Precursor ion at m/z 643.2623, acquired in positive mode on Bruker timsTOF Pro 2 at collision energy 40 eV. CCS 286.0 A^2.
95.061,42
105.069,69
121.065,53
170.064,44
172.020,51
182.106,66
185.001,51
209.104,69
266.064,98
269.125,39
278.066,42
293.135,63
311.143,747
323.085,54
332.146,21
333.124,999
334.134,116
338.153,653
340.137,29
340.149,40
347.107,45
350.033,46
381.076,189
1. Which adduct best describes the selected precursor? [2M+Na]+
2. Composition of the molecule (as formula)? C15H22N2O3S
3. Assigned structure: CCc1ccccc1S(=O)(=O)NCC1CCN(C)C(=O)C1
4. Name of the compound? 2-ethyl-N-[(1-methyl-2-oxopiperidin-4-yl)methyl]benzene-1-sulfonamide
